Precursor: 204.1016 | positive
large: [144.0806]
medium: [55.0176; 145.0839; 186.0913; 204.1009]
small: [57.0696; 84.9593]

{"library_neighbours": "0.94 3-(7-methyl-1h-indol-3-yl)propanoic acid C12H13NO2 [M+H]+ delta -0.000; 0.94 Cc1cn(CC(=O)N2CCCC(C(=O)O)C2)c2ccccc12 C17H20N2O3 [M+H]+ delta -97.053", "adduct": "[M+H]+", "neutral_mass": "203.0946", "candidate_formulas": "C12H13NO2 (-1.5 ppm), C7H14ClN5 (+2.7 ppm), C5H13N7S (-4.9 ppm), C7H13F4NO (+4.9 ppm)", "formula": "C12H13NO2", "precursor_ion": "C12H14NO2+", "neutral_losses": "H2O (water) to 186.0913; C2H4O2 (acetic acid) to 144.0806", "groups": "carboxylic acid; benzene ring; indole", "smiles": "Cc1ccc2c(CCC(=O)O)c[nH]c2c1", "instrument": "Orbitrap ID-X", "collision_energy": "NCE 20"}
